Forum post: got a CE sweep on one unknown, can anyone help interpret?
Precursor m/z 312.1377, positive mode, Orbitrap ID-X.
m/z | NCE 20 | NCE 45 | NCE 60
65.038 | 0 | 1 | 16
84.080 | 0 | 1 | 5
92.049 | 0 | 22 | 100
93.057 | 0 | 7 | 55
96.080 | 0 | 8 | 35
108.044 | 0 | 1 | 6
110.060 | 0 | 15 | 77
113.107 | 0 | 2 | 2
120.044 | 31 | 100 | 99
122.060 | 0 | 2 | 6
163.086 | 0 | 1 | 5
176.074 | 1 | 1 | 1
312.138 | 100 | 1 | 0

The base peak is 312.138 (C14H22N3O3S+) when the collision energy is low and 92.049 (C6H6N+) when it is high.
adduct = [M+H]+
formula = C14H21N3O3S
smiles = Cc1ncccc1C(=O)NCC1CCN(S(C)(=O)=O)CC1
